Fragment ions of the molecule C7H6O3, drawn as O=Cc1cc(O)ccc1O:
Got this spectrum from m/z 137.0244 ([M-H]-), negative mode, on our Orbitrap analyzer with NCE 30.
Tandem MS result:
81.034[0.06], 93.034[0.03], 108.021[1.00], 109.029[0.47], 137.024[0.05]
